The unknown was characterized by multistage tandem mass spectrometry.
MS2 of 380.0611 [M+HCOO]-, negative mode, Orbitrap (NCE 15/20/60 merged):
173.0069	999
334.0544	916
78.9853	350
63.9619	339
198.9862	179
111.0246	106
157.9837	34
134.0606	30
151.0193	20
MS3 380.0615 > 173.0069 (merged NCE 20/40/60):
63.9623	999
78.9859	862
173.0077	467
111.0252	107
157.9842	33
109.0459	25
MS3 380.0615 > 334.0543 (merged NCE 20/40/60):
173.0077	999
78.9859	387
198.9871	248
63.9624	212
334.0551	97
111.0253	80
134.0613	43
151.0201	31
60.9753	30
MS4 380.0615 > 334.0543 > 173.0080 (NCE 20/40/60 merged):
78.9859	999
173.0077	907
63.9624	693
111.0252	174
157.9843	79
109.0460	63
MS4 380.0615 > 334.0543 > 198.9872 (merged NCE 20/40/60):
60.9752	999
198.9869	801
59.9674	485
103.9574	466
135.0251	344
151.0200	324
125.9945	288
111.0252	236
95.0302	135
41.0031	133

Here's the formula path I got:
C17H15FNO6S- -(CH2O2)-> C16H13FNO4S- -(C9H7NO2)-> C7H6FO2S-
C17H15FNO6S- -(CH2O2)-> C16H13FNO4S- -(C8H9NO)-> C8H4FO3S-
- What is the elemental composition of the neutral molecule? C16H14FNO4S
- SMILES: CC(=O)c1cccc(NC(=O)CS(=O)(=O)c2ccc(F)cc2)c1
